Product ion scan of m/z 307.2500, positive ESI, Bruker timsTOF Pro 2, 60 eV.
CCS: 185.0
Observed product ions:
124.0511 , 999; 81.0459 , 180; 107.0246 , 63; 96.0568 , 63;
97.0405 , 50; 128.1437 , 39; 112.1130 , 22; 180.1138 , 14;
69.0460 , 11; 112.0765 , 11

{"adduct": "[M+H]+", "formula": "C17H30N4O", "smiles": "CC(C)Cn1ncc(NC(=O)N2CCCC(C)(C)CC2)c1C", "name": "4,4-dimethyl-N-[5-methyl-1-(2-methylpropyl)-1H-pyrazol-4-yl]azepane-1-carboxamide"}
